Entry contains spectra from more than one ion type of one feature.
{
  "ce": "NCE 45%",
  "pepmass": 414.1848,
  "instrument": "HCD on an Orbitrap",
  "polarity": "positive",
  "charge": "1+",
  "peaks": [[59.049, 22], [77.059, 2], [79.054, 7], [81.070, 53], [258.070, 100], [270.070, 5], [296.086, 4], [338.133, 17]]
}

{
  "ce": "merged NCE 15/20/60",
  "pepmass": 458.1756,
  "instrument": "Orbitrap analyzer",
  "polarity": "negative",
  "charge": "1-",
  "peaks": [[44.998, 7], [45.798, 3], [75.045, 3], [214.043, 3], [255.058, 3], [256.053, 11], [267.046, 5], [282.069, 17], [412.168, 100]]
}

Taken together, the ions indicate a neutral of 413.1775 from 414.1848 as [M+H]+, 413.1774 from 458.1756 as [M+HCOO]-.
{"formula": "C22H27N3O3S", "fragments": "from the [M+H]+ precursor, 338.133 C19H20N3OS+, 258.070 C13H12N3OS+, 81.070 C6H9+, 79.054 C6H7+, 59.049 C3H7O+", "smiles": "c1cc2c(cc1-c1cncs1)c(NC1CCC(OCCOC)CC1)cc(=O)n2C", "name": "CD38 inhibitor 1"}
